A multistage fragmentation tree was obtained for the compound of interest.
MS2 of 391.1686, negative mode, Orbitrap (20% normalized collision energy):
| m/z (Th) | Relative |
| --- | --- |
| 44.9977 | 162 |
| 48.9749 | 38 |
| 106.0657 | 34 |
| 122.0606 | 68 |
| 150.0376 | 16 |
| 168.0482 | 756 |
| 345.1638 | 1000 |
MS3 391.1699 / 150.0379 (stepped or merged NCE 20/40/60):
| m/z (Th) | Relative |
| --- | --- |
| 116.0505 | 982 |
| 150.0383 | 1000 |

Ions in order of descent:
C20H27N2O4S-, minus C12H19NO4 gives C8H8NS-
adduct: [M+HCOO]-
formula: C19H26N2O2S
smiles: C[S+]([O-])Cc1ccccc1NC(=O)NC1CC2CC1C1CCCC21
